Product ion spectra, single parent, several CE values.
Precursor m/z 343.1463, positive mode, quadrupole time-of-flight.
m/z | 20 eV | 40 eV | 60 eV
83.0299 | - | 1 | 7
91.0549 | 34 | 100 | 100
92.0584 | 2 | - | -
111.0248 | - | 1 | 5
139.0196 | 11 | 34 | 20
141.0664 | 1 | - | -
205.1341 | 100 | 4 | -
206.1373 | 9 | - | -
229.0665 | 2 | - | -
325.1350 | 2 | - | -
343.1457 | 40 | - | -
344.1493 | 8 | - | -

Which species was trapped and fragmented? [M+H]+
Based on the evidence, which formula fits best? C19H19FN2O3
What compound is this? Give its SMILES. c1(O)cc(F)ccc1C(=O)NCC1CC(=O)N(Cc2ccccc2)C1
Q: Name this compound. N-[(1-benzyl-5-oxopyrrolidin-3-yl)methyl]-4-fluoro-2-hydroxybenzamide
